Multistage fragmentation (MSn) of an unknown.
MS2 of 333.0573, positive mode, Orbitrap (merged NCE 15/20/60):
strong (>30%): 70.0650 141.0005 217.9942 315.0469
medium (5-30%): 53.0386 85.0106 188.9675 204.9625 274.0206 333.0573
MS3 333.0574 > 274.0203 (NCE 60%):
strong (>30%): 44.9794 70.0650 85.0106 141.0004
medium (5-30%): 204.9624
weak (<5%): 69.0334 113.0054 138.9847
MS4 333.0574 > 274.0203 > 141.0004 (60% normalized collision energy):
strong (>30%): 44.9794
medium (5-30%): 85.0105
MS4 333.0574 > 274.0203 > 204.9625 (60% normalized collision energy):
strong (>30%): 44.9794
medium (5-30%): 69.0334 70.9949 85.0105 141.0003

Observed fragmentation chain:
C12H17N2O5S2+ -(C2H5NO)-> C10H12NO4S2+ -(C4H7NO2S)-> C6H5O2S+
C12H17N2O5S2+ -(C2H5NO)-> C10H12NO4S2+ -(C4H7N)-> C6H5O4S2+
1. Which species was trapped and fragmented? [M+H]+
2. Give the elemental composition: C12H16N2O5S2
3. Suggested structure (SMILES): c1(C(=O)O)scc(C)c1S(=O)(=O)N1CCCC1C(=O)NC
